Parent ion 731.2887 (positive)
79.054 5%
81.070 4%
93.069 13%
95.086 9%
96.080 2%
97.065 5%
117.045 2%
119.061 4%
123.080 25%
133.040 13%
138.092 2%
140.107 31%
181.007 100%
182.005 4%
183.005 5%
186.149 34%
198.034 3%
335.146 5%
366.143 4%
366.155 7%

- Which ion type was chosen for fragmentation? [2M+H]+
- Composition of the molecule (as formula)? C17H23N3O4S
- Groups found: sulfonamide, pyridine
- Structure, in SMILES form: CCOC1CC(NS(=O)(=O)c2c[nH]c3ncccc23)C12CCOCC2
- Which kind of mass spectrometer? Bruker timsTOF Pro 2
- Energy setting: 60 eV
- Collision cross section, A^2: 267.2
